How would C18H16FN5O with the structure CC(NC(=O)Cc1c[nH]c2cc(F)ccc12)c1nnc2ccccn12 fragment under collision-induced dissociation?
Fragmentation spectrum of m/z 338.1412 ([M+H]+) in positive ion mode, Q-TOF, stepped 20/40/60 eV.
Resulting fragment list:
strong (>30%): 146.0720 120.0561 338.1418 148.0564 163.0985 93.0452
weak (<5%): 189.0776 78.0343 66.0343
